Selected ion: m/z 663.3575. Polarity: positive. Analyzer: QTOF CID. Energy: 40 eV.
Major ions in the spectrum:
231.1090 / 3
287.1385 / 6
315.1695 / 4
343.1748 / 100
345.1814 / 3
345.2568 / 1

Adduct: [2M+Na]+
Formula: C16H24N4O3
Rdbe: 7
Smiles: CC(C)CC(=O)NC1CC(C(=O)O)CC1n1cc(C2CC2)nn1
